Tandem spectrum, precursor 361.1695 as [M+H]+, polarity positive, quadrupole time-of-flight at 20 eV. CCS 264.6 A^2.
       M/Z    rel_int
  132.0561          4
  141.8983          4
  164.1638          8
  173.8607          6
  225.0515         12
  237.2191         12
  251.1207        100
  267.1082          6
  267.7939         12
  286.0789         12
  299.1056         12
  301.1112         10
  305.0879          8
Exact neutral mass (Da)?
360.1620
Elemental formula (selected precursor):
C18H25N4O2S+
Identify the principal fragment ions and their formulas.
301.1112 C15H17N4OS+, 286.0789 C15H14N2O2S+, 251.1207 C13H19N2OS+, 132.0561 C7H6N3+
Suggest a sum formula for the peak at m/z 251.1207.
C13H19N2OS+
Neutral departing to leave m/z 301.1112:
C3H8O
Formula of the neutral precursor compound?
C18H24N4O2S
Rings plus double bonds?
9
Moieties:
amide; tertiary amine; piperazine; thiophene
Give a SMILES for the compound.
CN1CCN(C(=O)C(C)(C)c2cccs2)CC1c1nc(C2CC2)no1
